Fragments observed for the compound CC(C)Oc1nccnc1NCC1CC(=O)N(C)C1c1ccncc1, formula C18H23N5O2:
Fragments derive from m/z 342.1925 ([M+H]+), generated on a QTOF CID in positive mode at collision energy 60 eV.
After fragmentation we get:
	m/z 80.0504 rel 60
	m/z 97.0405 rel 20
	m/z 103.0548 rel 16
	m/z 105.0454 rel 42
	m/z 117.0581 rel 29
	m/z 118.0654 rel 22
	m/z 120.0761 rel 33
	m/z 124.0511 rel 38
	m/z 130.0657 rel 100
	m/z 132.0756 rel 23
	m/z 145.0772 rel 18
	m/z 161.1081 rel 15
CCS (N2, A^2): 187.5
